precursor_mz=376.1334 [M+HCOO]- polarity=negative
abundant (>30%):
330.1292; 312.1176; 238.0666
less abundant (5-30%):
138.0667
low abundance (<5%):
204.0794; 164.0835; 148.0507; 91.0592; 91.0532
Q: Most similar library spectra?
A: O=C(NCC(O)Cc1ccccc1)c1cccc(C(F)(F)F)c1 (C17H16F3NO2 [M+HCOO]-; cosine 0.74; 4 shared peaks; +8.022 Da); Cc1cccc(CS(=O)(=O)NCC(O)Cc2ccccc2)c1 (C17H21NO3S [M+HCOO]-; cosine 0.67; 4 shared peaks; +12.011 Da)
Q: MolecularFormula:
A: C17H21N3O2S
Q: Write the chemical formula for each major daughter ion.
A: 330.1292 C17H20N3O2S-, 312.1176 C17H18N3OS-
Q: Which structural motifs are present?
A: amide; alcohol; benzene ring; pyrrolidine; thiazole
Q: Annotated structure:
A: O=C(NCC(O)Cc1ccccc1)C1CCCN1c1nccs1
Q: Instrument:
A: Bruker timsTOF Pro 2
Q: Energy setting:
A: 20/40/60 eV combined
Q: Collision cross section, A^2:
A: 191.7
